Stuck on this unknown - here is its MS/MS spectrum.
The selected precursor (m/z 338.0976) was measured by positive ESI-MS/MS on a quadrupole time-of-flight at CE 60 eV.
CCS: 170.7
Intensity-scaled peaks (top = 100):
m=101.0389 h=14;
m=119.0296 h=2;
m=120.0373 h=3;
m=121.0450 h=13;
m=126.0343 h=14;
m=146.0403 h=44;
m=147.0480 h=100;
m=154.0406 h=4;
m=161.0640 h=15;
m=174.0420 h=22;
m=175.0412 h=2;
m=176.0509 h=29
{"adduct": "[M+H]+", "fragments": "176.0509 C10H7FNO+, 146.0403 C9H5FN+, 126.0343 C9H4N+", "formula": "C15H16FN3O3S", "rdbe": "9", "smiles": "NS(=O)(=O)CC1CCN(C(=O)c2ccc(F)c3ccncc23)C1"}
